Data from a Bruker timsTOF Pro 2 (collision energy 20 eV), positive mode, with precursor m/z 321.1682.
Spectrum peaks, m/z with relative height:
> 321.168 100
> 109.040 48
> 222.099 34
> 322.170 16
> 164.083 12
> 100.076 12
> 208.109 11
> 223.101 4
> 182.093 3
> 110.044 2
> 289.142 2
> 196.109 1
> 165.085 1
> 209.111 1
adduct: [M+H]+
formula: C14H20N6O3
smiles: CCn1c(C2CC(OC)CN2C(=O)c2cnn(C)c2)n[nH]c1=O
